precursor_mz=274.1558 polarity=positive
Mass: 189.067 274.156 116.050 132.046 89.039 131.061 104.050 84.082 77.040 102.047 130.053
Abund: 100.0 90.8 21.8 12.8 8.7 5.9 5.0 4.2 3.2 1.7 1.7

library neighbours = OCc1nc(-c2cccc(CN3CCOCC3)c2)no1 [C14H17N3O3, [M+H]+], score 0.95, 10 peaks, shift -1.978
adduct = [M+H]+
neutral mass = 273.1477
candidate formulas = C12H20FN3O3 (-1.3 ppm), C15H19N3O2 (+2.9 ppm), C14H24ClNO2 (-3.8 ppm), C12H23ClF3N (+5.2 ppm); 13 CHNOPSFCl formulas within 10 ppm
formula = C15H19N3O2
fragments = 189.067 C10H9N2O2+, 131.061 C8H7N2+, 116.050 C8H6N+, 104.050 C7H6N+, 89.039 C7H5+
neutral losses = C5H11N (piperidine) to 189.067
groups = alcohol, tertiary amine, benzene ring, piperidine
smiles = OCc1nc(-c2cccc(CN3CCCCC3)c2)no1
instrument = Bruker timsTOF Pro 2
collision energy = 20/40/60 eV combined
ccs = 171.2
